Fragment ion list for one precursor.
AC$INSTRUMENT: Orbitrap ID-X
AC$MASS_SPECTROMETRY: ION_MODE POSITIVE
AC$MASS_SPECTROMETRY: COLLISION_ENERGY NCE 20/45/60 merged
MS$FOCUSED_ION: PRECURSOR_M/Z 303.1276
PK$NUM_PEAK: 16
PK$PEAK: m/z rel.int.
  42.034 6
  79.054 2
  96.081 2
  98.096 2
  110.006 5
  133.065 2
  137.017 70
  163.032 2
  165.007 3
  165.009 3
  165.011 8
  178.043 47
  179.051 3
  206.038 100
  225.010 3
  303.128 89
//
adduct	[M+H]+
formula	C15H18N4OS
smiles	Cc1nc(N)c2c(C)c(C(=O)N3CCCC4CC43)sc2n1
